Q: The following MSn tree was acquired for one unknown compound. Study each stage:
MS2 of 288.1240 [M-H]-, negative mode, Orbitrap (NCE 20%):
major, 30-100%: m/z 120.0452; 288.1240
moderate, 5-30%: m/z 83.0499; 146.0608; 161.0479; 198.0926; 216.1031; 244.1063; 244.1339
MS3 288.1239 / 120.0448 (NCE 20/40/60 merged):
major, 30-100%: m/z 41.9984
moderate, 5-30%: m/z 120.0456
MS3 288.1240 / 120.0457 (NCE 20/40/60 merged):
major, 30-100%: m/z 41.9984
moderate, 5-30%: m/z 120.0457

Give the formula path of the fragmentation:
C16H18NO4-, minus C9H12O3 gives C7H6NO-
C16H18NO4-, minus C9H12O3 gives C7H6NO-
1. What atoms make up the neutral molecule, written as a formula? C16H19NO4
2. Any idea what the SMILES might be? CCOC1CC2(C1)CC2NC(=O)c1cccc(C(=O)O)c1
